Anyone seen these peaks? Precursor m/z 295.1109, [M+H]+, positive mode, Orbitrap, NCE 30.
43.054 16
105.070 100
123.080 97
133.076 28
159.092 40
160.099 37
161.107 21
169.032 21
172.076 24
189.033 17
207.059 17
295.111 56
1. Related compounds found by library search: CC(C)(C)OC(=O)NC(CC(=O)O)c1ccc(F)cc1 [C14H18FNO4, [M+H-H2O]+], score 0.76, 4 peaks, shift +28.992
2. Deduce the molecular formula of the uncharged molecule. C14H18N2O3S
